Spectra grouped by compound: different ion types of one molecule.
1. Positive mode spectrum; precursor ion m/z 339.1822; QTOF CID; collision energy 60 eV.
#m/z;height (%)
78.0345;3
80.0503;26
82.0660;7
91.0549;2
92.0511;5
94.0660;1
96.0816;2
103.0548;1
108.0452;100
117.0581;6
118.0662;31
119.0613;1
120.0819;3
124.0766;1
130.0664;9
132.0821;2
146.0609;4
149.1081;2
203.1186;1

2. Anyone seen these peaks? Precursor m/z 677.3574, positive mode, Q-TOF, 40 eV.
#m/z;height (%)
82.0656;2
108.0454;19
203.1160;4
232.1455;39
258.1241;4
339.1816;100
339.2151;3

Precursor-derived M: 338.1749 from 339.1822 as [M+H]+; 338.1751 from 677.3574 as [2M+H]+.
What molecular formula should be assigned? C19H22N4O2. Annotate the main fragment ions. from the [M+H]+ precursor, 130.0664 C9H8N+; 118.0662 C8H8N+; 108.0452 C6H6NO+; 82.0660 C5H8N+; 80.0503 C5H6N+. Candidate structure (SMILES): Cc1cc[nH]c1C(=O)NCC1CC(=O)N(C2CC2)C1c1cccnc1.
